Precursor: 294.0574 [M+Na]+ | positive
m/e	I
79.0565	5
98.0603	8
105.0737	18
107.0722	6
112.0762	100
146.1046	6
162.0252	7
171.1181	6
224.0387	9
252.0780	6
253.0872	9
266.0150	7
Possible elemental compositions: C10H8F3N5O (+0.3 ppm), C12H14FNO3S (+1.2 ppm), C13H7F2N5 (+4.5 ppm), C9H13ClF3N3O (-6.4 ppm); 26 CHNOPSFCl formulas within 10 ppm
Which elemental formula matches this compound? C12H14FNO3S
Fragmentation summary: 224.0387 C10H10NO3S+, 112.0762 C6H10NO+, 98.0603 C5H8NO+
Which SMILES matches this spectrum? C(=O)(NCCS(=O)(=O)c1ccccc1F)C1CC1
Instrument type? Bruker timsTOF Pro 2
Collision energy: 40 eV
CCS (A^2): 163.0
